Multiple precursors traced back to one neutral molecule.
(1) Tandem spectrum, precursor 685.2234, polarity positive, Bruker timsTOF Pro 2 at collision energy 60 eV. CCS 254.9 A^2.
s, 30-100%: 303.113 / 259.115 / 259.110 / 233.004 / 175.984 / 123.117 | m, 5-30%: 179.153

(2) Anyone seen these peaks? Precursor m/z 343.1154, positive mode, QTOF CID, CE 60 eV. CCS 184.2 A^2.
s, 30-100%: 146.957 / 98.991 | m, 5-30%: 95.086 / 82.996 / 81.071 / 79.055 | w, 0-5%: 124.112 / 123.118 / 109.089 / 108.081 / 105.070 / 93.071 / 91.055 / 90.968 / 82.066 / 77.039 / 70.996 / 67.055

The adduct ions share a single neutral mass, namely 342.1081 from 685.2234 as [2M+H]+, 342.1081 from 343.1154 as [M+H]+.
1. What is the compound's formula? C15H22N2O3S2
2. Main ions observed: from the [2M+H]+ precursor, 259.110 C11H19N2O3S+; 233.004 C7H9N2O3S2+; 179.153 C11H19N2+; 175.984 C5H6NO2S2+; 123.117 C9H15+
3. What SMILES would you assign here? C1CN(C(=O)CNS(=O)(=O)c2cccs2)CC=C1C(C)(C)C
